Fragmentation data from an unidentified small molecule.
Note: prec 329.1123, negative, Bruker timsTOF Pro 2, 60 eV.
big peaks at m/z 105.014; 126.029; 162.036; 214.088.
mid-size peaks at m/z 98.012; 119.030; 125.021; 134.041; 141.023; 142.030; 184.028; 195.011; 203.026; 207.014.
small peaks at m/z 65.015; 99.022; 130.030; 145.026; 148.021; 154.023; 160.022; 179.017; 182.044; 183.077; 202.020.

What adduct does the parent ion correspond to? [M-H]-
Formula: C15H17F3N2O3
Identify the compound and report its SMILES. NC(=O)CN(C(=O)c1ccc(F)c(C(F)F)c1)C1CCOCC1
